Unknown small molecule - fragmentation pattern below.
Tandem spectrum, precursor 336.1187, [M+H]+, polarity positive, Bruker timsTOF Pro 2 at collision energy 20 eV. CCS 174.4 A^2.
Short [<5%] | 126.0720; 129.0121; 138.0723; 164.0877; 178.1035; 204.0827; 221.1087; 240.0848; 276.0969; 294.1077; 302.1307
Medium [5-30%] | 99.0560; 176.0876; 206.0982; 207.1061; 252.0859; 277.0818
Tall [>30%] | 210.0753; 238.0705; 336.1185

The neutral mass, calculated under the [M+H]+ assumption, is 336.1187 - 1.0073 = 335.1114 Da.
There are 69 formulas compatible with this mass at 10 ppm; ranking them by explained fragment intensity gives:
C13H19F2N3O3S -0.3 ppm, 100%
C8H20ClF2N7OS +2.3 ppm, 100%
C16H18FN3O2S +3.1 ppm, 100%
C10H20F3N3O4S -3.7 ppm, 99%
Explained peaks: C16H18FN3O2S ties C13H19F2N3O3S. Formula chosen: C16H18FN3O2S (+3.1 ppm, RDBE 9).
Explaining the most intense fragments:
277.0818 C14H14FN2OS+, loss of C2H5NO
238.0705 C12H13FNOS+, loss of C4H6N2O
210.0753 C11H13FNS+, loss of C5H6N2O2
207.1061 C12H14FNO+, loss of C4H5N2OS
99.0560 C4H7N2O+, loss of C12H12FNOS
Pretty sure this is 1-(2-fluoro-5-methylphenyl)-3-{[(5-methyl-1,2,4-oxadiazol-3-yl)methyl]sulfanyl}piperidin-2-one, C16H18FN3O2S, SMILES Cc1ccc(F)c(N2CCCC(SCc3noc(C)n3)C2=O)c1.
